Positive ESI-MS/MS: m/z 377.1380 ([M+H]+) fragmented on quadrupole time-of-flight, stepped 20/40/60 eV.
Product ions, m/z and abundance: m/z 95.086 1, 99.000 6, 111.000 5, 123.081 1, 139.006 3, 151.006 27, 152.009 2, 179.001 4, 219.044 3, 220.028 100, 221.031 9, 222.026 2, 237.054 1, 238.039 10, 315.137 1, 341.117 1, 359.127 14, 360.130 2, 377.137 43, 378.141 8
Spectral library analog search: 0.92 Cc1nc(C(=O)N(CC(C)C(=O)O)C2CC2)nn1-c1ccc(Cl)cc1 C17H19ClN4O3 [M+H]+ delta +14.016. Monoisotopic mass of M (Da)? 376.1302. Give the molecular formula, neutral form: C18H21ClN4O3. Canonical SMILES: Cc1nc(C(=O)N2CCCCC2CCC(=O)O)nn1-c1ccccc1Cl. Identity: 3-{1-[1-(2-chlorophenyl)-5-methyl-1H-1,2,4-triazole-3-carbonyl]piperidin-2-yl}propanoic acid.
